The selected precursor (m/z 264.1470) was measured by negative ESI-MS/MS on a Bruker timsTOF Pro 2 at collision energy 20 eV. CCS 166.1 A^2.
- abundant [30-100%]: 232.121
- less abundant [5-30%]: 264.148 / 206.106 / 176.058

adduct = [M-H]-
formula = C12H19N5O2
fragments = 232.121 C11H14N5O-, 206.106 C9H12N5O-, 176.058 C7H6N5O-
rdbe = 6
groups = methoxy; pyrazole; pyrimidine
smiles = COCCN(CC(C)C)c1nc(=O)c2cn[nH]c2[nH]1
